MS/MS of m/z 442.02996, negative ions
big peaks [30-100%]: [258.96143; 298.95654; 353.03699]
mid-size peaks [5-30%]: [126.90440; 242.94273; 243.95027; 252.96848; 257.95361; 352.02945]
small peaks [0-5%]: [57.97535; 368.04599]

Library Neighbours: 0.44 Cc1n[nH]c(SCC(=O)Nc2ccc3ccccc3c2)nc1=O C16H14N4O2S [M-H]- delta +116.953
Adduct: [M-H]-
Neutral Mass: 443.0374
Candidate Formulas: C15H20ClFNO7PS (+0.4 ppm), C20H15Cl2N5OS (-0.5 ppm), C15H19Cl2NO10 (-3.1 ppm); 162 CHNOPSFCl formulas within 5 ppm
Formula: C20H15Cl2N5OS
Precursor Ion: C20H14Cl2N5OS-
Fragments: 298.95654 C10H5Cl2N4OS-, 258.96143 C8H5Cl2N4S-, 243.95027 C8H4Cl2N3S-, 57.97535 CNS-
Smiles: Nn1c(SCC(=O)Nc2ccc3ccccc3c2)nnc1-c1ccc(Cl)c(Cl)c1
Instrument: Orbitrap ID-X
Collision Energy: 30% (normalized)
